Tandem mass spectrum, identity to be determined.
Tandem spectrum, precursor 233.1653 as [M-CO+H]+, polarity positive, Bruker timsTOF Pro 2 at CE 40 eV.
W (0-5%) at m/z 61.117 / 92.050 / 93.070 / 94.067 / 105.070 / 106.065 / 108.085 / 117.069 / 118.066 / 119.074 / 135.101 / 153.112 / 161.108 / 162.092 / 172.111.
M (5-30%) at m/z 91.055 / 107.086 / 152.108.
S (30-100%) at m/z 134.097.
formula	C15H20N2O2
smiles	NC1c2ccccc2CC1NC(=O)COCC1CC1
